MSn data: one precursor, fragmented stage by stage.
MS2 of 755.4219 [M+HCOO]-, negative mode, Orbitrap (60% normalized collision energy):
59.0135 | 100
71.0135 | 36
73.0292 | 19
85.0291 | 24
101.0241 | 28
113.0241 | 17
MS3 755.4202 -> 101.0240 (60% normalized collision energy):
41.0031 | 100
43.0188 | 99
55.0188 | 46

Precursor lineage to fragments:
C39H63O14- -(C35H58O11)-> C4H5O3-
formula: C38H62O12
smiles: CC(=O)OC1CC2(C)C3CC=C4C(CC(OC5OC(CO)C(O)C(O)C5O)C(O)C4(C)C)C3(C)CCC2(C)C1C(C)(O)C(=O)CCC(C)(C)O
